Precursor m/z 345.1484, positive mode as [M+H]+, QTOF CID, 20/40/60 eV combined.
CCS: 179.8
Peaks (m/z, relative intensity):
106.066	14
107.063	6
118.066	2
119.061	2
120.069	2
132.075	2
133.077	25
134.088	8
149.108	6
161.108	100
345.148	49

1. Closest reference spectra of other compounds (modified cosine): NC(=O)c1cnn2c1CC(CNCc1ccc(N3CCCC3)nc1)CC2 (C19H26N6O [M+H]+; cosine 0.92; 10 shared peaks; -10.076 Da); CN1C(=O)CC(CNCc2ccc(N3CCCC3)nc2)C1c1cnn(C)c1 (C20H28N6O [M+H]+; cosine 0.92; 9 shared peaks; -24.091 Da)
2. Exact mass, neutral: 344.1404
3. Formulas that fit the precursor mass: C18H21ClN4O (+2.1 ppm), C18H29ClS2 (+3.5 ppm), C14H29ClO5S (-3.8 ppm), C12H23ClF2N4O3 (-4.5 ppm), C19H24N2S2 (+8.8 ppm); 70 CHNOPSFCl formulas within 10 ppm
4. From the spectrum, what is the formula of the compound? C18H21ClN4O
5. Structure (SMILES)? CC(=O)Nc1cc(NCc2ccc(N3CCCC3)nc2)ccc1Cl
